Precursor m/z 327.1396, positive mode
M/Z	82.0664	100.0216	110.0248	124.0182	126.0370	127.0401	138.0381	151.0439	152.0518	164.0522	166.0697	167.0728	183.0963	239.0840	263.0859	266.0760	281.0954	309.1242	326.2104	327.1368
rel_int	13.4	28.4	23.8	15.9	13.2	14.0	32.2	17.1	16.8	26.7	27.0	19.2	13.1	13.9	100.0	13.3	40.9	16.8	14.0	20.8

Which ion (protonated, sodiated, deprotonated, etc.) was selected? [M+H]+. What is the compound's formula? C16H18N6S. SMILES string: CCSc1cccc(CNc2ncnc(-n3cccn3)c2N)c1. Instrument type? Bruker timsTOF Pro 2. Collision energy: 20/40/60 eV combined. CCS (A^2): 171.8.
